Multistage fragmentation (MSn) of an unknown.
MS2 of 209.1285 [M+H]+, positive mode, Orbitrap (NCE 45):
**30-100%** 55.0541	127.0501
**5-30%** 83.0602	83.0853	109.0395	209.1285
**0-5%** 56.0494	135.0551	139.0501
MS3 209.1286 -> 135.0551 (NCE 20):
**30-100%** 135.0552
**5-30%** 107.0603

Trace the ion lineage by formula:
C11H17N2O2+ -(C4H10O)-> C7H7N2O+
Formula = C11H16N2O2
Smiles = Cn1cc(C(=O)O)c(C2CCCCC2)n1
